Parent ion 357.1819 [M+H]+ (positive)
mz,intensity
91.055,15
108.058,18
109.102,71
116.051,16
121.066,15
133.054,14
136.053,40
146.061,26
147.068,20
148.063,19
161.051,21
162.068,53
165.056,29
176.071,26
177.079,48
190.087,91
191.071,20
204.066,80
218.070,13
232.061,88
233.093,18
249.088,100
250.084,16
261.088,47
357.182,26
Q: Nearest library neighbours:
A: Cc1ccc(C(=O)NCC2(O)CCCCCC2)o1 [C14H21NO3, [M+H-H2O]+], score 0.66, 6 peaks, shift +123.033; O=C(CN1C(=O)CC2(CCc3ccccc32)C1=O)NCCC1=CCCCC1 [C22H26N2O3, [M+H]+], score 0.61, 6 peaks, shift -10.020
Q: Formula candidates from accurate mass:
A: C20H24N2O4 (+2.9 ppm), C18H26F2N2OS (+3.5 ppm), C18H21FN6O (-4.1 ppm), C17H34ClFS2 (-7.9 ppm), C14H29FN2O5S (-9.8 ppm); 58 CHNOPSFCl formulas within 10 ppm
Q: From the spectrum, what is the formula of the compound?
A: C20H24N2O4
Q: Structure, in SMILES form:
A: COc1ccc(OC)c(-c2cc(C(=O)NCC3(C4CC4)CCC3)no2)c1
Q: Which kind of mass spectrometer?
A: Bruker timsTOF Pro 2
Q: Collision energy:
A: stepped 20/40/60 eV
Q: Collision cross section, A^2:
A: 191.5
